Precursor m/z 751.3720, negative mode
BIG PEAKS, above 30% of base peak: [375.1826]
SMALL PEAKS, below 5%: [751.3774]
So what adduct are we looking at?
[2M-H]-
Which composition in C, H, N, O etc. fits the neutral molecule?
C22H24N4O2
Instrument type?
Bruker timsTOF Pro 2
Energy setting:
20 eV
Collision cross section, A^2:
262.4
